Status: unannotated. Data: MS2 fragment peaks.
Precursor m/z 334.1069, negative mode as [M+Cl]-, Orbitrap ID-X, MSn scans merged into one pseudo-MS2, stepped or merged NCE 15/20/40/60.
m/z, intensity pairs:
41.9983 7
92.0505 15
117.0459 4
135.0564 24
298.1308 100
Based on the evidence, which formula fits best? C15H17N5O2
Candidate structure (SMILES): Cn1nnc2c1CC(C(=O)Nc1ccc(C(N)=O)cc1)CC2
